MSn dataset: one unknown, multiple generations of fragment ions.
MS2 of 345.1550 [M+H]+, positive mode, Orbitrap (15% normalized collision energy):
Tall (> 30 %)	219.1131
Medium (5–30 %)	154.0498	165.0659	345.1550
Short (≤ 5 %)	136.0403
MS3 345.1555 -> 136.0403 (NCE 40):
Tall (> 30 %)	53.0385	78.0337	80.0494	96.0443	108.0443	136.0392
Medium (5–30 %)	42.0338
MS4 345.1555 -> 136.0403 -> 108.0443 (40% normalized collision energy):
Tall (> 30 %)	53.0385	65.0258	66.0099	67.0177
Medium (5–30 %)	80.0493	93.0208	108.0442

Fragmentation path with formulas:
C17H21N4O4+ -(C10H15N3O2)-> C7H6NO2+ -(CO)-> C6H6NO+
1. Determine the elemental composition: C17H20N4O4
2. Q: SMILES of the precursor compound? COc1nccnc1OC1CCCN(C(=O)c2cccn(C)c2=O)C1
